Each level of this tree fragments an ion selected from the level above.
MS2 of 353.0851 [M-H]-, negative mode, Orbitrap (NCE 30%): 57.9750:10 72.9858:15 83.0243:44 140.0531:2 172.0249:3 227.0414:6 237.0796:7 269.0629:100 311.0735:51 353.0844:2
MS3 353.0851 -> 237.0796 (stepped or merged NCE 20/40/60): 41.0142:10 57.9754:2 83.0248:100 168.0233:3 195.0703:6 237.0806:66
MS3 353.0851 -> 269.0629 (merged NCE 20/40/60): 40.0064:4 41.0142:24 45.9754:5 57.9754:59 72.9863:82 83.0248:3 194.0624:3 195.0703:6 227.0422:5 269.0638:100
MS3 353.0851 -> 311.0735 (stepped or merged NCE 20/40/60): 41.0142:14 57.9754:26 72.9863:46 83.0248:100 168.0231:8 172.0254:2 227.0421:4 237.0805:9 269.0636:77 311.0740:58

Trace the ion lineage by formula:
C13H17N6O2S2- -(C2H2O)-> C11H15N6OS2-
1. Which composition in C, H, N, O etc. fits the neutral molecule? C13H18N6O2S2
2. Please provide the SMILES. CC(=O)Nc1nnc(CCCCCc2nnc(NC(C)=O)s2)s1
3. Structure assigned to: N-(5-{5-[5-(acetylamino)-1,3,4-thiadiazol-2-yl]pentyl}-1,3,4-thiadiazol-2-yl)acetamide
